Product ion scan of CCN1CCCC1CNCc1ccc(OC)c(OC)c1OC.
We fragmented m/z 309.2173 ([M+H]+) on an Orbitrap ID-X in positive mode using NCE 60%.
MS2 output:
Big peaks (above 30% of base peak)	166.0624 [C9H10O3+]
Mid-size peaks (5-30%)	91.0540 [C7H7+] 112.1119 [C7H14N+] 136.0517 [C8H8O2+] 151.0389 [C8H7O3+] 165.0546 [C9H9O3+] 181.0859 [C10H13O3+]
Small peaks (below 5%)	135.0439 [C8H7O2+]
